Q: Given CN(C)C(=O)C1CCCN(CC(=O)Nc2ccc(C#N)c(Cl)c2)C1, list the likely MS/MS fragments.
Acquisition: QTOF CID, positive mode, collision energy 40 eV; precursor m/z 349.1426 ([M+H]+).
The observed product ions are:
[96.081]=25 [C6H10N+]
[124.076]=100 [C7H10NO+]
[126.092]=21 [C7H12NO+]
[152.071]=6 [C8H10NO2+]
[165.021]=5 [C8H6ClN2+]
[169.134]=51 [C9H17N2O+]
[276.091]=9 [C14H15ClN3O+]
CCS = 193.2
